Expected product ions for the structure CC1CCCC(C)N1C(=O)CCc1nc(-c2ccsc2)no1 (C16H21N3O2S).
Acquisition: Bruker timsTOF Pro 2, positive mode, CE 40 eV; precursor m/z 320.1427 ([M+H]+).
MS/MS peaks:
TALL, over 30%: m/z 100.0396, 114.1281, 136.0221, 179.0283, 196.1336
MEDIUM, 5 to 30%: m/z 72.0443, 82.0288, 97.1014, 98.0603, 125.0172, 126.0555, 140.0713, 151.0333, 168.1390
SHORT, up to 5%: m/z 69.0702, 98.0064, 109.0107, 162.0013, 181.0255, 207.0231
Collision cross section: 178.1
